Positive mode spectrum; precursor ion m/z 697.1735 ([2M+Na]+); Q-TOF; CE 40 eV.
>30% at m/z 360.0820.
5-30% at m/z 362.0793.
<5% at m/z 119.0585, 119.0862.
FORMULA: C15H19N3O2S2
PRECURSOR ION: C30H38N6NaO4S4+
FRAGMENTS: 119.0862 C9H11+
SMILES: Cc1cc(C)cc(CS(=O)(=O)c2nnc(N3CCCC3)s2)c1
NAME: 2-[(3,5-dimethylphenyl)methanesulfonyl]-5-(pyrrolidin-1-yl)-1,3,4-thiadiazole
